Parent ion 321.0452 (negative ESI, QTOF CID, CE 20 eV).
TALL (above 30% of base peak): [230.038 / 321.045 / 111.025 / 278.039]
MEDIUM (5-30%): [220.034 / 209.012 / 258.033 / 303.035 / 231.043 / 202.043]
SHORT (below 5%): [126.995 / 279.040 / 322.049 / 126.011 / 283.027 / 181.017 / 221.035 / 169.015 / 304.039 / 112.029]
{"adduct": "[M-H]-", "candidate_formulas": "C15H12ClFN2O3 (+1.3 ppm), C12H13ClF2N2O4 (-2.2 ppm), C10H21Cl2FN2S2 (+5.4 ppm); 94 CHNOPSFCl formulas within 10 ppm", "formula": "C15H12ClFN2O3", "fragments": "278.039 C14H10ClFNO2-, 230.038 C13H9ClNO-, 111.025 C6H4FO-", "name": "2-chloro-6-[2-(2-fluorophenoxy)acetamido]benzamide", "smiles": "NC(=O)c1c(Cl)cccc1NC(=O)COc1ccccc1F"}
